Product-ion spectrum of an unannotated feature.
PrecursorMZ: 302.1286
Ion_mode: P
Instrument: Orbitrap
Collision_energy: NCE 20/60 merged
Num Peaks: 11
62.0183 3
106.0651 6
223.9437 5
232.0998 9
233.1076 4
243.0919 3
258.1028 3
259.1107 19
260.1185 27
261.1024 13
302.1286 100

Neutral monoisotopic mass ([M+H]+): 302.1286 - 1.0073 = 301.1213 Da
18 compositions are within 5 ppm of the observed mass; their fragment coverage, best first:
C19H15N3O -0.6 ppm, 92%
C9H13F2N9O +0.7 ppm, 92%
C8H20FN5O4S -2.3 ppm, 88%
Fragment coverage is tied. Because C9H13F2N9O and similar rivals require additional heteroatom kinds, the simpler C19H15N3O is chosen (-0.6 ppm; RDBE 14).
Breaking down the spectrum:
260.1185 C17H14N3+, loss of ketene (C2H2O)
243.0919 C17H11N2+, loss of C2H5NO
106.0651 C7H8N+, loss of C12H8N2O
The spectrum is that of N-(4-imidazo[2,1-a]isoquinolin-2-ylphenyl)acetamide, C19H15N3O, SMILES CC(=O)Nc1ccc(-c2cn3ccc4ccccc4c3n2)cc1.
